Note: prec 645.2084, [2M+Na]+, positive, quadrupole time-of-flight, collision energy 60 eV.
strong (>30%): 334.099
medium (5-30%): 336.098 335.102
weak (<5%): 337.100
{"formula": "C17H17N3OS", "rdbe": "11"}
